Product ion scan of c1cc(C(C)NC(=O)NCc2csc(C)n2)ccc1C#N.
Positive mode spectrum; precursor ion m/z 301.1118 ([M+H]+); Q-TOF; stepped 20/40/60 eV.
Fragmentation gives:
| m/z | rel. int. | ion |
|---|---|---|
| 112.0218 | 100 | C5H6NS+ |
| 129.0485 | 50 | C5H9N2S+ |
| 70.9950 | 21 |  |
| 155.0279 | 9 | C6H7N2OS+ |
| 130.0654 | 8 | C9H8N+ |
| 103.0544 | 7 | C8H7+ |
Ion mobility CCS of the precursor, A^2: 172.9
